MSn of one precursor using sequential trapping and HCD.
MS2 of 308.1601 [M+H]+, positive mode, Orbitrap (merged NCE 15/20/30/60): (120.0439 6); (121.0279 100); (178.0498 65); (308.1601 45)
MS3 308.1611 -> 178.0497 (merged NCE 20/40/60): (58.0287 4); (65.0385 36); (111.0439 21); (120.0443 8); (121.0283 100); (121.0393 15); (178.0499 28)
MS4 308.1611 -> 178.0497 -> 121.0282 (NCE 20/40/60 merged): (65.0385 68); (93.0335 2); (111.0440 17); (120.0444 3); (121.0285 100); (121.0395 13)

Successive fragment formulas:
C15H22N3O4+ -(C6H14N2O)-> C9H8NO3+ -(C2H3NO)-> C7H5O2+
Formula: C15H21N3O4
Smiles: CN(C)C1CN(C(=O)c2ccc(OCC(N)=O)cc2)CC1O
